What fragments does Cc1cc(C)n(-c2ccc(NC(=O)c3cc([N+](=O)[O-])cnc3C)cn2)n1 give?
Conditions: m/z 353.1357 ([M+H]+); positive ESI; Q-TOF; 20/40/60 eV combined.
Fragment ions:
{"masses": [353.136, 120.045, 92.050, 292.120, 237.113, 265.108, 196.087, 187.097, 215.093, 108.045, 160.087, 161.094, 188.105, 224.082, 307.142, 251.093], "heights": [100, 31, 23, 11, 9, 6, 4, 4, 4, 4, 4, 3, 3, 2, 2, 2], "ion": ["C17H17N6O3+", "C7H6NO+", "C6H6N+", "C16H14N5O+", "", "", "C12H10N3+", "C10H11N4+", "C11H11N4O+", "", "C9H10N3+", "", "", "", "C17H17N5O+", ""]}
CCS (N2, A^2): 193.1
